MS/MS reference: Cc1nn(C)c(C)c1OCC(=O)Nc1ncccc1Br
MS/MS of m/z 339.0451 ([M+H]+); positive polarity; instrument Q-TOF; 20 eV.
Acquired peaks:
mz,intensity,formula
98.061,56,
125.072,100,C6H9N2O+
127.087,69,C6H11N2O+
139.088,17,C7H11N2O+
167.082,46,C8H11N2O2+
171.963,5,C5H5BrN2+
172.971,8,C5H6BrN2+
212.966,50,C7H6BrN2O+
270.025,6,
321.034,7,C13H14BrN4O+
339.045,29,C13H16BrN4O2+
CCS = 170.6
